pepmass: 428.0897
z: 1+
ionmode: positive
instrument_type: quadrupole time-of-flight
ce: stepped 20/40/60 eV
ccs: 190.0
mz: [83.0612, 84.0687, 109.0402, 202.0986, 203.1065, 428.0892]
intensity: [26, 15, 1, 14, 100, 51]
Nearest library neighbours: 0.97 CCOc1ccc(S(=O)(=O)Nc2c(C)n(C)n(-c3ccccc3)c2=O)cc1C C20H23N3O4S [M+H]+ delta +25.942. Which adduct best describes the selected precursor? [M+H]+. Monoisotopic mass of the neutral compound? 427.0814. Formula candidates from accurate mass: C20H18Cl2F3N3 (-1.3 ppm), C18H16F3N3O4S (+2.5 ppm), C18H19F6NS2 (-9.1 ppm), C21H18ClF4NS (+9.3 ppm); 255 CHNOPSFCl formulas within 10 ppm. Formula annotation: C18H16F3N3O4S. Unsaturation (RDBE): 11. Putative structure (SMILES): Cc1c(NS(=O)(=O)c2ccc(OC(F)(F)F)cc2)c(=O)n(-c2ccccc2)n1C.
